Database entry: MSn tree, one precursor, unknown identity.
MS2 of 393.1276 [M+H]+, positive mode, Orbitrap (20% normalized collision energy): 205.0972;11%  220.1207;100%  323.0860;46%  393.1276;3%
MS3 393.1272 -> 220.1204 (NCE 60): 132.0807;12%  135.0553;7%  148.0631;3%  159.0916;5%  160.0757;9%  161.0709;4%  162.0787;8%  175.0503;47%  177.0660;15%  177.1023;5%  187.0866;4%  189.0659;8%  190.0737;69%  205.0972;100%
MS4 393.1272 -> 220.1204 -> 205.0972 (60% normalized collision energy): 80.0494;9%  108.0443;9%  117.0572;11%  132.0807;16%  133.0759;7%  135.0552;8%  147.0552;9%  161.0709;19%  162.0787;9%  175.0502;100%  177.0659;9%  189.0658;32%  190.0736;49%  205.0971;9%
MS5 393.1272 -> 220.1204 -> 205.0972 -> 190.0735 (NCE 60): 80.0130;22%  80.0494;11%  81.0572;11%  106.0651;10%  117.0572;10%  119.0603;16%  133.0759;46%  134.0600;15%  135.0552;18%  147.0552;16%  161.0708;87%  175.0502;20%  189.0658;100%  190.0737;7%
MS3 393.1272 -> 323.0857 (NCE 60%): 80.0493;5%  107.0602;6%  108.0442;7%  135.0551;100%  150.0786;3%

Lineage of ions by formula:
C19H22FN2O4S+ -(C7H6FO2S)-> C12H16N2O2+ -(CH3)-> C11H13N2O2+ -(CH3)-> C10H10N2O2+
C19H22FN2O4S+ -(C4H6O)-> C15H16FN2O3S+
What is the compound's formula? C19H21FN2O4S. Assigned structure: Cc1cc(F)ccc1S(=O)(=O)Nc1ccc2c(c1)N(C)C(=O)C(C)(C)CO2.
